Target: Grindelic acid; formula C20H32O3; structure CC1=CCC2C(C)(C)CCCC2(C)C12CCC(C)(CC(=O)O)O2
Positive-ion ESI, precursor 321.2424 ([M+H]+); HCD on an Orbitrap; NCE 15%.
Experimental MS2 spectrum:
113.0961 (78), 149.1326 (129), 157.0859 (508), 163.1482 (507), 169.0860 (72), 183.1019 (114), 189.1640 (91), 203.1794 (67), 243.2107 (106), 285.2214 (70), 303.2321 (999), 321.2424 (644)
